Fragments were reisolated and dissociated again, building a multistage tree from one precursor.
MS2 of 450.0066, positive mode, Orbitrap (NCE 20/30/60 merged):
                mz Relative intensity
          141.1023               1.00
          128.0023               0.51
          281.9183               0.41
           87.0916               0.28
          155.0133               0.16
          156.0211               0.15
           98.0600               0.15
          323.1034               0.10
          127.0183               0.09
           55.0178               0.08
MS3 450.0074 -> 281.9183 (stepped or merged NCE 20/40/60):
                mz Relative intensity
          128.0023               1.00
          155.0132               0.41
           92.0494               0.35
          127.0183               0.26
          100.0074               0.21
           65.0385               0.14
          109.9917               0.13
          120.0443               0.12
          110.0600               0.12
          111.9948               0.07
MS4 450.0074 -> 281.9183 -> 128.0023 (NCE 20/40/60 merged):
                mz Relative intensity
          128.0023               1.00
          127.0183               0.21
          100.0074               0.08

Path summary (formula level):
C15H18ClIN3O3+ -(C8H12N2O2)-> C7H6ClINO+ -(CHIN)-> C6H5ClO+
Adduct: [M+H]+
Formula: C15H17ClIN3O3
Smiles: C=CC(=O)N1CCN(C(=O)CNc2cc(I)c(Cl)cc2O)CC1
Name: K-Ras(G12C) inhibitor 12
